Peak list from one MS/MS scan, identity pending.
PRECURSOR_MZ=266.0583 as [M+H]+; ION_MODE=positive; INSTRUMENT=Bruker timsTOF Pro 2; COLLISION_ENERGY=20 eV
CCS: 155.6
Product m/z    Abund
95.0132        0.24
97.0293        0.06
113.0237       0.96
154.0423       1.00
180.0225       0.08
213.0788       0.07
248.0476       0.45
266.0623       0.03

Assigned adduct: [M+H]+. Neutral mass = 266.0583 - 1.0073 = 265.0510 Da.
33 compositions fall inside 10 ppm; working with C13H12ClNO3 (+1.7 ppm; RDBE 8).
Assign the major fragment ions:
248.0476 C13H11ClNO2+, loss of water (H2O)
213.0788 C13H11NO2+, loss of ClH2O
180.0225 C9H7ClNO+, loss of C4H6O2
154.0423 C8H9ClN+, loss of C5H4O3
113.0237 C5H5O3+, loss of C8H8ClN
97.0293 C5H5O2+, loss of C8H8ClNO
95.0132 C5H3O2+, loss of C8H10ClNO
This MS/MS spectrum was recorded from O=C(O)C1(C(=O)N2CCc3ccc(Cl)cc32)CC1, which has the formula C13H12ClNO3.
